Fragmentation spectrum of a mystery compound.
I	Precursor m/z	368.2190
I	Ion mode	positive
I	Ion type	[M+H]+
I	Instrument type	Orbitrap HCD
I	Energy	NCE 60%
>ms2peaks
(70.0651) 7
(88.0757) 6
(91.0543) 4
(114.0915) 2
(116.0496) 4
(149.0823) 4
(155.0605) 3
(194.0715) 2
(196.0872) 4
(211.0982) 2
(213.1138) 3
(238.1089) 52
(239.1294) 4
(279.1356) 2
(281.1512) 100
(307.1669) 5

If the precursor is [M+H]+, then M = 368.2190 - 1.0073 = 367.2117 Da.
Got 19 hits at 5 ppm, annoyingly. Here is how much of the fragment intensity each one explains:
C15H30FN3O6 -0.4 ppm, 90%
C11H26F5N7O -0.5 ppm, 82%
C11H29N9O3S +0.9 ppm, 93%
C19H25N7O -0.9 ppm, 100%
C16H34FN3OS2 -2.7 ppm, 90%
Most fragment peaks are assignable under C19H25N7O, so it is kept (-0.9 ppm, RDBE 11).
How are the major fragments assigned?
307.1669 C17H19N6+, loss of C2H7NO
281.1512 C15H17N6+, loss of C4H9NO
238.1089 C13H12N5+, loss of C6H14N2O
91.0543 C7H7+, loss of C12H19N7O
88.0757 C4H10NO+, loss of C15H16N6
70.0651 C4H8N+, loss of C15H18N6O
Observed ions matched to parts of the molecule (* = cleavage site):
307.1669 *CCN(CC*)c1nc(Nc2ccccc2C)c2cnn(C)c2n1
238.1089 *c1nc(Nc2ccccc2C)c2cnn(C)c2n1
91.0543 *c1ccccc1C
Correct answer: Cc1ccccc1Nc1nc(N2CCN(CCO)CC2)nc2c1cnn2C with formula C19H25N7O
